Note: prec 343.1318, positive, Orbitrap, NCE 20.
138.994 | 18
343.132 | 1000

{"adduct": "[M+H]+", "candidate_formulas": "C18H19ClN4O (-0.6 ppm), C16H23O6P (+3.8 ppm), C14H25F2O3PS (+4.4 ppm); 36 CHNOPSFCl formulas within 5 ppm", "formula": "C18H19ClN4O", "smiles": "Cc1ccc(N2CC3CN(C(=O)c4ccccc4Cl)CC3C2)nn1"}
